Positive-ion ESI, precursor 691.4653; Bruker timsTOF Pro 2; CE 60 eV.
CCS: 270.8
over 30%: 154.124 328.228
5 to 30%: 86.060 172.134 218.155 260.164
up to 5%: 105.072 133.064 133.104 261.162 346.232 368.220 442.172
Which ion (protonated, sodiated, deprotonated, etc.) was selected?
[2M+H]+
Monoisotopic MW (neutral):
345.2304
Formula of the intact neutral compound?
C21H31NO3
What's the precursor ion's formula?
C42H63N2O6+
Assign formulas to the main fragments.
328.228 C21H30NO2+, 218.155 C14H20NO+, 172.134 C9H18NO2+, 154.124 C9H16NO+, 86.060 C4H8NO+
Putative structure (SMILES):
CC(C)c1ccc(CCC(=O)N2CCOCC2C2CCCC2O)cc1
